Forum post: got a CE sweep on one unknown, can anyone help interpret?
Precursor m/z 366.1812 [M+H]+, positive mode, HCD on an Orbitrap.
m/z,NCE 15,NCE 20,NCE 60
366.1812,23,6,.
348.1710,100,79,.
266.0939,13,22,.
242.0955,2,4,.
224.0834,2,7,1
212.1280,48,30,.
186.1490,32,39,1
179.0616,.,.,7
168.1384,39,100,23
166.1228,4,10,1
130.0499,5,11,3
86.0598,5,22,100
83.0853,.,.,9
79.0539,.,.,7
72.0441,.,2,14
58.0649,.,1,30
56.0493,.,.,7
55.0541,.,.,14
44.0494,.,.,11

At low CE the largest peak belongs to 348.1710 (C18H23FN3O3+); by high CE, 86.0598 (C4H8NO+) is largest.
What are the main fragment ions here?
348.1710 C18H23FN3O3+; 266.0939 C12H13FN3O3+; 212.1280 C11H18NO3+; 186.1490 C10H20NO2+; 168.1384 C10H18NO+; 86.0598 C4H8NO+; 72.0441 C3H6NO+; 58.0649 C3H8N+
Neutral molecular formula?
C18H24FN3O4
Assigned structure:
C1CCCC(O)C1C1COCCN1C(=O)Nc1ccc(F)c(C(N)=O)c1
